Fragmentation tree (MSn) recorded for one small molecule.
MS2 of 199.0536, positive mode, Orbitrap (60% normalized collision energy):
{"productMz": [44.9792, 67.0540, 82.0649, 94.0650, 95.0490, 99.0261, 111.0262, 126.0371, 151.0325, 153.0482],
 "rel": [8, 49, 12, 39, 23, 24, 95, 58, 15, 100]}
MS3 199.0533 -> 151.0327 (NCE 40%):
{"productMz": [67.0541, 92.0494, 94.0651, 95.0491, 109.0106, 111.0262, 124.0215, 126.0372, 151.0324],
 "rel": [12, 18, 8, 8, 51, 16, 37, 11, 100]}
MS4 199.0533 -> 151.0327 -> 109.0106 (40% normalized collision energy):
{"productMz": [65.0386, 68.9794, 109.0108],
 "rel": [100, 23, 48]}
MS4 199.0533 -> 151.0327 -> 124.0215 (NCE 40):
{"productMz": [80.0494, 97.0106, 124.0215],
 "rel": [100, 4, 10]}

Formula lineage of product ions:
C8H11N2O2S+ -(CH4O2)-> C7H7N2S+ -(CH2N2)-> C6H5S+
C8H11N2O2S+ -(CH4O2)-> C7H7N2S+ -(CHN)-> C6H6NS+
Which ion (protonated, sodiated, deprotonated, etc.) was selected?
[M+H]+
Provide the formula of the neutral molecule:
C8H10N2O2S
Structural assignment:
Nc1nc2c(s1)CCCC2C(=O)O
